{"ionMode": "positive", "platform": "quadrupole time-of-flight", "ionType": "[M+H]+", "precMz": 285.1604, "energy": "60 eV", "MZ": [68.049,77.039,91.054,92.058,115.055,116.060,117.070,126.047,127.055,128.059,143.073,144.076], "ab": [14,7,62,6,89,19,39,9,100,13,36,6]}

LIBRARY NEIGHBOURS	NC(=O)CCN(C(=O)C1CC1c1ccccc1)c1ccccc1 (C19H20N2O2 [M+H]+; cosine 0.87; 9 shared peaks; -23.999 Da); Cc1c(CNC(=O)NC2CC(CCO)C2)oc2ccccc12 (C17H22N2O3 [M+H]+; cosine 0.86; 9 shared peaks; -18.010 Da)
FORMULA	C17H20N2O2
FRAGMENTS	143.073 C10H9N+; 127.055 C10H7+; 117.070 C9H9+; 115.055 C9H7+; 91.054 C7H7+
DIAGNOSTIC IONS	91.054 = benzyl/tropylium; 77.039 = phenyl
RDBE	9
SMILES	Cc1noc(C)c1CN(C)C(=O)C1CC1c1ccccc1
